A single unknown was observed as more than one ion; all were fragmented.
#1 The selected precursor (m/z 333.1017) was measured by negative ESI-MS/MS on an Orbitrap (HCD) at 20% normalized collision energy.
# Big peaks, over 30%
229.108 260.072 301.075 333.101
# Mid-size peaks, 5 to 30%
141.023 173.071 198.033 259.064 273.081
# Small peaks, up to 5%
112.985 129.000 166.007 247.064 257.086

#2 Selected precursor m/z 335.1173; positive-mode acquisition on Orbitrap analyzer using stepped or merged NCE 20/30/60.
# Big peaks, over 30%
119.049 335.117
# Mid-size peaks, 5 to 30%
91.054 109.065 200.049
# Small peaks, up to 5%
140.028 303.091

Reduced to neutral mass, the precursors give 334.1090 from 333.1017 as [M-H]-; 334.1100 from 335.1173 as [M+H]+.
1. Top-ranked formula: C15H18N4O3S
2. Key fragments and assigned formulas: from the [M+H]+ precursor, 200.049 C7H10N3O2S+; 119.049 C8H7O+; 91.054 C7H7+
3. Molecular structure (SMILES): COC(=O)CSc1nnc(CNC(=O)c2cccc(C)c2)n1C
